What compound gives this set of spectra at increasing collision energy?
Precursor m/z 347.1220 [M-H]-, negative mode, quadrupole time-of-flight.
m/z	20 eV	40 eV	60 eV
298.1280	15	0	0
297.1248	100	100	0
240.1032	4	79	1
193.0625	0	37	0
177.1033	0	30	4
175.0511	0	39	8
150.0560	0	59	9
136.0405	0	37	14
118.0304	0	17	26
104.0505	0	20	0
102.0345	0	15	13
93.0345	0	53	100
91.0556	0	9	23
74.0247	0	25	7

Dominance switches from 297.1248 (C17H17N2O3-) to 93.0345 (C6H5O-) across the collision energy range.
{"fragments": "297.1248 C17H17N2O3-, 193.0625 C9H9N2O3-, 177.1033 C10H13N2O-, 175.0511 C9H7N2O2-, 150.0560 C8H8NO2-, 136.0405 C7H6NO2-, 104.0505 C7H6N-, 102.0345 C7H4N-", "formula": "C18H18F2N2O3", "smiles": "O=C(CNC(=O)c1ccccc1OC(F)F)NCCc1ccccc1"}
